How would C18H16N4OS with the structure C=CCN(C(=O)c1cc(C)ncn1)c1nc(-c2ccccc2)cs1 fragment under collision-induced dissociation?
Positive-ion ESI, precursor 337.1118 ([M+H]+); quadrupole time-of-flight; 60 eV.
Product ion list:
66.034, 0.13 = C4H4N+ / 91.055, 0.67 / 93.046, 0.14 = C5H5N2+ / 94.053, 0.52 = C5H6N2+ / 133.012, 0.11 / 133.077, 0.18 / 134.019, 0.52 / 135.027, 0.68 / 141.070, 0.08 / 147.027, 0.12 / 148.023, 0.19 / 160.023, 0.11 = C9H6NS+ / 176.017, 0.17 / 198.037, 0.15 = C12H8NS+ / 203.028, 1.00 = C10H7N2OS+ / 267.070, 0.12 = C14H11N4S+
